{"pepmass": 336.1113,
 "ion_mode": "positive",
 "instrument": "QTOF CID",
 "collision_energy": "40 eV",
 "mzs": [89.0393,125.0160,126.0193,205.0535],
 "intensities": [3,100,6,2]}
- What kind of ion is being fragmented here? [M+H]+
- Assigned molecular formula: C16H18ClN3O3
- Resolved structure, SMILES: CC(C)N(Cc1cccc(Cl)c1)C(=O)Cn1cc(C(=O)O)cn1
